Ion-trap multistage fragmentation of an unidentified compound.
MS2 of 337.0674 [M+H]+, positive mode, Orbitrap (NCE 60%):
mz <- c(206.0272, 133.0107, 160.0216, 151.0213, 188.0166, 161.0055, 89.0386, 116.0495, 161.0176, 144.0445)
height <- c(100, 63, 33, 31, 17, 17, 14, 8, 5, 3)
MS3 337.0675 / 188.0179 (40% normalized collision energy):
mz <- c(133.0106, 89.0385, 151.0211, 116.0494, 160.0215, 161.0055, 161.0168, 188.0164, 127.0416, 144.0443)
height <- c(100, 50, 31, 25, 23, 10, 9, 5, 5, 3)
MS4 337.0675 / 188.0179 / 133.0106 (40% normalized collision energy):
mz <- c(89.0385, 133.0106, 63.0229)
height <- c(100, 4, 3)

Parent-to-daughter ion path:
C15H17N2O3S2+, minus C5H11NO2S gives C10H6NOS+, minus C2HNO gives C8H5S+
- What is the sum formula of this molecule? C15H16N2O3S2
- Elucidated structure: CS(=O)(=O)C1CCN(C(=O)c2ncsc2-c2ccccc2)C1
